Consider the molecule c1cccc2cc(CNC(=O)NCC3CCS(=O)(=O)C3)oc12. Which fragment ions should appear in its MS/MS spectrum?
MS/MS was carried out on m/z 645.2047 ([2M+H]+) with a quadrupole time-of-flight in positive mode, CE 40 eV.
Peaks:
77.0374 = 4.8 <C6H5+>, 105.0322 = 3.8,
131.0502 = 100.0 <C9H7O+>, 132.0485 = 4.8 <C5H10NOS+>,
150.0599 = 7.6 <C5H12NO2S+>, 205.0633 = 10.3 <C7H13N2O3S+>,
219.0769 = 2.0
